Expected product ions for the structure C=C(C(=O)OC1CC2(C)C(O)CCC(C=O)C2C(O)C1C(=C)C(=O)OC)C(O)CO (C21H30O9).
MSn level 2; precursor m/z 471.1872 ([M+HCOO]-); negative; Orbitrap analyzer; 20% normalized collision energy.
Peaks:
44.998 100, 113.024 2, 131.035 63, 279.122 18, 311.148 14, 425.179 7
